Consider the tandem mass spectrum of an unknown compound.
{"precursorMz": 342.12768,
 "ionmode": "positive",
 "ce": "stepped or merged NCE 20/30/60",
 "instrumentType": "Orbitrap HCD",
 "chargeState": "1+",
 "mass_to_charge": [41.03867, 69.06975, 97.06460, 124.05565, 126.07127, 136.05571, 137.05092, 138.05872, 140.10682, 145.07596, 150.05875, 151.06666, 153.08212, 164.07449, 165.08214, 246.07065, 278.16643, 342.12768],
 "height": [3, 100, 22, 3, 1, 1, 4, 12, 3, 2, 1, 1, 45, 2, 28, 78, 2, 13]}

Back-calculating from [M+H]+, 342.12768 - 1.0073 yields a neutral mass of 341.1204 Da.
31 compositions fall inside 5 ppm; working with C15H20FN3O3S (-1.6 ppm; RDBE 7).
Annotated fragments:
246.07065 C9H13FN3O2S+, loss of C6H8O
165.08214 C9H10FN2+, loss of C6H11NO3S
153.08212 C8H10FN2+, loss of C7H11NO3S
137.05092 C7H6FN2+, loss of C8H15NO3S
97.06460 C6H9O+, loss of C9H12FN3O2S
69.06975 C5H9+, loss of C10H12FN3O3S
Which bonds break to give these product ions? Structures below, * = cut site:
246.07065 *NCCN1c2cc(F)ccc2N(C)S1(=O)=O
97.06460 *C(=O)C1CCCC1
69.06975 *C1CCCC1
The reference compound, CN1c2ccc(F)cc2N(CCNC(=O)C2CCCC2)S1(=O)=O, has the formula C15H20FN3O3S.
